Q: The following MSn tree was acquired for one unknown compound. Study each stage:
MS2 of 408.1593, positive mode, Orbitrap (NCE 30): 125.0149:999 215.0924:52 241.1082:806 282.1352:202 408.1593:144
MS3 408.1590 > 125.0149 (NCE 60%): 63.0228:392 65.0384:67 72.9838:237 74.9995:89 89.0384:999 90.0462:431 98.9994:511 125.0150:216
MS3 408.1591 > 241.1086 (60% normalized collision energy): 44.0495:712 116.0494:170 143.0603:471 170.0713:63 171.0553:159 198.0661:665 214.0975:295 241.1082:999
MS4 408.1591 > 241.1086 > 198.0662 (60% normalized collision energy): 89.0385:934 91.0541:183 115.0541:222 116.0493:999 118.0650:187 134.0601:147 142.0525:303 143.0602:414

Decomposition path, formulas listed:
C22H23ClN5O+ -(C15H17N5O)-> C7H6Cl+
C22H23ClN5O+ -(C9H10ClN)-> C13H13N4O+ -(C2H5N)-> C11H8N3O+
Selected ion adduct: [M+H]+. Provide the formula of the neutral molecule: C22H22ClN5O. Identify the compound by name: 4-[4-(4-chlorobenzyl)-1-piperazinyl]-7,9-dimethylpyrido[3',2':4,5]furo[3,2-d]pyrimidine. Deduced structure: Cc1cc(C)c2c(n1)oc1c(N3CCN(Cc4ccc(Cl)cc4)CC3)ncnc12.
